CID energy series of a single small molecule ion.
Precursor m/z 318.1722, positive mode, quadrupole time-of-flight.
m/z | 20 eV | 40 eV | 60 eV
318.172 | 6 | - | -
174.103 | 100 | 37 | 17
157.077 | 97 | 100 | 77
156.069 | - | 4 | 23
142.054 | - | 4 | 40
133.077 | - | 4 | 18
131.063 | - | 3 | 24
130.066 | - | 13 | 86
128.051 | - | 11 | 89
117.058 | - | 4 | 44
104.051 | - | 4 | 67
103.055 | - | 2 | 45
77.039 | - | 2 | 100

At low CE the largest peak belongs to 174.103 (C10H12N3+); by high CE, 77.039 (C6H5+) is largest.
Q: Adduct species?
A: [M+H]+
Q: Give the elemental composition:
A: C19H19N5
Q: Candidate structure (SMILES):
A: Cc1cc(C)c(C#N)c(N(C)Cc2cnn(-c3ccccc3)c2)n1
